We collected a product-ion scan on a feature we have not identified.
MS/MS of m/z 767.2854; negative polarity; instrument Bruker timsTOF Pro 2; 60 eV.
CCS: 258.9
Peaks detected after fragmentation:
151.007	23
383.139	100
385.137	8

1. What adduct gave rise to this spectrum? [2M-H]-
2. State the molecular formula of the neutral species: C19H21ClN6O
3. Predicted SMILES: CN1CCN(c2cc(CNC(=O)c3n[nH]c4ccc(Cl)cc34)ccn2)CC1
